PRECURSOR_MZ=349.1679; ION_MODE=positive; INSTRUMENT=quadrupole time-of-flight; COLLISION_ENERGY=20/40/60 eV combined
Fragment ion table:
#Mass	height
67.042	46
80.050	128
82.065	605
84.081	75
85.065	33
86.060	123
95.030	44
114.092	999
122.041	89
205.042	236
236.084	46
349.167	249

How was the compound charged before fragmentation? [M+H]+
State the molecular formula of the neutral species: C17H21FN4O3
What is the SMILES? CON1CCC(N(C)C(=O)c2nn(-c3ccc(F)cc3)cc2O)CC1
